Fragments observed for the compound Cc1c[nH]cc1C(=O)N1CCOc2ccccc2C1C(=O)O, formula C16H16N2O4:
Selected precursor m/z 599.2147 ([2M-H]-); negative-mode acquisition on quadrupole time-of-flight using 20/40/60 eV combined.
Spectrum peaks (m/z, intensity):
n;mass/charge;Height;Annotation
1;80.051;25;C5H6N-
2;148.077;38;C9H10NO-
3;149.071;100;C8H9N2O-
4;255.114;93;C15H15N2O2-
5;299.103;36;C16H15N2O4-
